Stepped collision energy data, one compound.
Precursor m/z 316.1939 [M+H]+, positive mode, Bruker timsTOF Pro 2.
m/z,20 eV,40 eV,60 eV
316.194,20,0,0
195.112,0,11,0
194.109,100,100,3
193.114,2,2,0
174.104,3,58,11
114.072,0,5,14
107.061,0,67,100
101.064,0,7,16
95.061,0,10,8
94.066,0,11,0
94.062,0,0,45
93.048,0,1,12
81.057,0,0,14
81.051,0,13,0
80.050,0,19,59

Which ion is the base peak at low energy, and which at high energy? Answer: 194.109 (C10H13FN3+) and 107.061 (C6H7N2+), respectively.
- Fragment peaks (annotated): 194.109 C10H13FN3+, 174.104 C10H12N3+, 114.072 C6H9FN+, 107.061 C6H7N2+, 101.064 C5H8FN+, 94.066 C6H8N+, 80.050 C5H6N+
- Candidate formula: C17H22FN5
- Write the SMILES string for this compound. N1(Cc2ncccn2)CC(F)CC1CN(C)Cc1cccnc1
